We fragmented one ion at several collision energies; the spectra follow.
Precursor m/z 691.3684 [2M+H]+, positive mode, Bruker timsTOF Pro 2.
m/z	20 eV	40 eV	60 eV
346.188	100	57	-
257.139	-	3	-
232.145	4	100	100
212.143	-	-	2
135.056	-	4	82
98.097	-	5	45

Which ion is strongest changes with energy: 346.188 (C17H24N5O3+) at the low end, 232.145 (C13H18N3O+) at the high end.
Major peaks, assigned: 346.188 C17H24N5O3+, 232.145 C13H18N3O+, 135.056 C7H7N2O+, 98.097 C6H12N+
MolecularFormula: C17H23N5O3
Elucidated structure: COCc1nc(C2CCCCCN2C(=O)c2cc(C3CC3)[nH]n2)no1
